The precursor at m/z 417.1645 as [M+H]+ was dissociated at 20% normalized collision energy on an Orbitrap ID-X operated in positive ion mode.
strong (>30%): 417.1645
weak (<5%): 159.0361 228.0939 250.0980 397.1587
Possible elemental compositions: C20H19F3N6O (0.0 ppm), C15H33N2O5PS2 (+0.9 ppm), C23H18F2N6 (+2.7 ppm), C24H26ClFO3 (+4.3 ppm); 82 CHNOPSFCl formulas within 5 ppm
Neutral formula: C20H19F3N6O
Structural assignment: Cn1cc(C(=O)N2CCN(c3ncnc(-c4ccccc4)c3F)CC2)c(C(F)F)n1
